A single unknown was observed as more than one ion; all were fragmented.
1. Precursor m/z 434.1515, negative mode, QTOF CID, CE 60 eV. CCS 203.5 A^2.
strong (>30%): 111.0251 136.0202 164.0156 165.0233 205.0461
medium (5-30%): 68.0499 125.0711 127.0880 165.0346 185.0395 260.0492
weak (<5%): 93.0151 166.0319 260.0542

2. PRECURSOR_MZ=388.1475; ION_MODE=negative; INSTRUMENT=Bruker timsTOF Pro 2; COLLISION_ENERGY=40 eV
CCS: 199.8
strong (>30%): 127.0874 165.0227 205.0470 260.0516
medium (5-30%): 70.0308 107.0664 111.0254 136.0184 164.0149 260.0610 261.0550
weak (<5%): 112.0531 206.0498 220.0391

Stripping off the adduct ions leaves 389.1533 from 434.1515 as [M+HCOO]-, 389.1548 from 388.1475 as [M-H]-.
formula: C20H21F2N3O3
fragments: from the [M-H]- precursor, 205.0470 C12H7F2O-; 165.0227 C8H4FNO2-; 164.0149 C8H3FNO2-; 127.0874 C6H11N2O-; 111.0254 C6H4FO-
smiles: CCN1CCN(C(=O)NCc2ccc(Oc3ccccc3F)c(F)c2)CC1=O
